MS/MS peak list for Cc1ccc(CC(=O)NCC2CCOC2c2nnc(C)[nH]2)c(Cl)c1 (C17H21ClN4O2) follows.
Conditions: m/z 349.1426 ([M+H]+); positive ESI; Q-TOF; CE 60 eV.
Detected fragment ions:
# m/z (Th),int
77.0389,0.07
78.0342,0.10
95.0609,0.11
96.0557,0.09
103.0548,0.21
104.0621,0.12
124.0873,0.06
134.0721,0.07
136.0875,0.56
139.0315,1.00
148.0872,0.11
166.0981,0.14
Collision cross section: 182.2
